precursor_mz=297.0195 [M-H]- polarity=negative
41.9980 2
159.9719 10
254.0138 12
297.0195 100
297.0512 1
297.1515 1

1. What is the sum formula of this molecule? C13H12Cl2N2O2
2. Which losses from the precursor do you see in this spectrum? CHNO (isocyanic acid) to 254.0138
3. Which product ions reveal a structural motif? 41.9980 = cyanate
4. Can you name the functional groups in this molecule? imide, urea, benzene ring, aryl chloride
5. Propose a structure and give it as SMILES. CC1(C2CC2)NC(=O)N(c2cc(Cl)cc(Cl)c2)C1=O
6. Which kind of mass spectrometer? Orbitrap ID-X
7. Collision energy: NCE 20
